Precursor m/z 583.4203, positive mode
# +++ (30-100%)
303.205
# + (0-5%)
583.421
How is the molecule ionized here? [2M+Na]+
What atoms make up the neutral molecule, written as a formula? C16H28N2O2
Instrument: Bruker timsTOF Pro 2
Which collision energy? 20 eV
CCS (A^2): 249.8
